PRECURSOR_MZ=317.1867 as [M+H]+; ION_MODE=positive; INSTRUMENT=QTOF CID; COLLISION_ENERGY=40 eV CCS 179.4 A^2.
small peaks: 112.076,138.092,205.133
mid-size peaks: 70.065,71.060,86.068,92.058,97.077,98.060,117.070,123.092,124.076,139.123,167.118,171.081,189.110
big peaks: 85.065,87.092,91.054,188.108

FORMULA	C18H24N2O3
SMILES	COC1(C(=O)N2CCN(C(=O)Cc3ccccc3)CC2)CCC1
